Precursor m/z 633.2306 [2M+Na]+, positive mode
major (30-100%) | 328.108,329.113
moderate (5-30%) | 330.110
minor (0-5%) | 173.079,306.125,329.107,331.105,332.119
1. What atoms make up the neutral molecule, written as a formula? C15H19N3O2S
2. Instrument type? Bruker timsTOF Pro 2
3. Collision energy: 20 eV
4. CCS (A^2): 242.7
